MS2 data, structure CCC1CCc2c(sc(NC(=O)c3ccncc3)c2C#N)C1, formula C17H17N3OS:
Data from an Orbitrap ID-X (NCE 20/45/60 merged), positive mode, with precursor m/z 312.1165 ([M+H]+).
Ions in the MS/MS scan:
abundant: [79.0415 [C5H5N+] / 106.0284 [C6H4NO+] / 312.1165 [C17H18N3OS+]]
less abundant: [78.0338 [C5H4N+] / 107.0362 [C6H5NO+]]
low abundance: [133.0759]
